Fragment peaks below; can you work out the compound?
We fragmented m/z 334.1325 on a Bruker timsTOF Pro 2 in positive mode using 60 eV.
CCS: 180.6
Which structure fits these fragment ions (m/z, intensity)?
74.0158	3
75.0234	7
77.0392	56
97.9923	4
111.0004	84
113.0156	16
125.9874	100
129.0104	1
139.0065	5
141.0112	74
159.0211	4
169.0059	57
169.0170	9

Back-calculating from [M+H]+, 334.1325 - 1.0073 yields a neutral mass of 333.1252 Da.
59 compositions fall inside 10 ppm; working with C17H20ClN3O2 (+2.5 ppm; RDBE 9).
Subformula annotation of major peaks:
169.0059 C8H6ClO2+, loss of C9H15N3
141.0112 C7H6ClO+, loss of C10H15N3O
113.0156 C6H6Cl+, loss of C11H15N3O2
111.0004 C6H4Cl+, loss of C11H17N3O2
97.9923 C5H3Cl+, loss of C12H18N3O2
77.0392 C6H5+, loss of C11H16ClN3O2; phenyl
75.0234 C6H3+, loss of C11H18ClN3O2
74.0158 C6H2+, loss of C11H19ClN3O2
Solution: 1-(4-chloro-3-methoxybenzoyl)-4-[(1H-imidazol-2-yl)methyl]piperidine (C17H20ClN3O2), SMILES COc1cc(C(=O)N2CCC(Cc3ncc[nH]3)CC2)ccc1Cl.
